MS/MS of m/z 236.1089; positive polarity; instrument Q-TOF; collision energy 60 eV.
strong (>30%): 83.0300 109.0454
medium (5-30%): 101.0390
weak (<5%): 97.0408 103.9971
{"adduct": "[M+H-CH3OH]+", "formula": "C14H18FNO3", "smiles": "COC(=O)C(C)(C)CNC(=O)Cc1cccc(F)c1"}
